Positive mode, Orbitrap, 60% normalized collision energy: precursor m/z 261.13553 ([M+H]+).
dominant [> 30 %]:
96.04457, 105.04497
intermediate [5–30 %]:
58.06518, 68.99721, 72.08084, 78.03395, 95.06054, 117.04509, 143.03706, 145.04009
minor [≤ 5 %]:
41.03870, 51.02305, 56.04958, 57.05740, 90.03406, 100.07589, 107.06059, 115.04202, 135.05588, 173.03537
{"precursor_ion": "C13H17N4O2+", "formula": "C13H16N4O2", "groups": "amide; secondary amine; pyridine", "smiles": "c1ccc(-c2cc(C(=O)NCC(C)NC)on2)nc1"}
